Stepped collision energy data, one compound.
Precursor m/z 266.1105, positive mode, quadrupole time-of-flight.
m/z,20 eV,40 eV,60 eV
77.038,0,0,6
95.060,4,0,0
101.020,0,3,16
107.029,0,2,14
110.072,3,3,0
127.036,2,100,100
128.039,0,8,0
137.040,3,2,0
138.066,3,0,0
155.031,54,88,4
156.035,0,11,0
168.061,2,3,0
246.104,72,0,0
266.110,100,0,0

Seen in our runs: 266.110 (C13H14F2N3O+) tops the low-energy scan, 127.036 (C7H5F2+) tops the high-energy scan.
ADDUCT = [M+H]+
FRAGMENTS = 246.104 C13H13FN3O+; 155.031 C8H5F2O+; 127.036 C7H5F2+; 107.029 C7H4F+
FORMULA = C13H13F2N3O
NAME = 3-(difluoromethyl)-N-methyl-N-(1-methyl-1H-pyrazol-4-yl)benzamide
SMILES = c1nn(C)cc1N(C)C(=O)c1cccc(C(F)F)c1
